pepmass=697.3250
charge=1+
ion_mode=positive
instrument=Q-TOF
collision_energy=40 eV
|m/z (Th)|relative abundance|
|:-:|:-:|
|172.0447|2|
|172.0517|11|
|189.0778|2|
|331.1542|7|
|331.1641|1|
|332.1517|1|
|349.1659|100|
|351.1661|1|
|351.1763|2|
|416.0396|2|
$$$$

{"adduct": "[2M+H]+", "neutral_mass": "348.1586", "formula": "C20H20N4O2", "fragments": "349.1659 C20H21N4O2+; 331.1542 C20H19N4O+; 172.0517 C9H6N3O+", "smiles": "O=C(c1cccc(-n2cncn2)c1)N1CCC(CO)(c2ccccc2)C1", "name": "{3-phenyl-1-[3-(1H-1,2,4-triazol-1-yl)benzoyl]pyrrolidin-3-yl}methanol"}
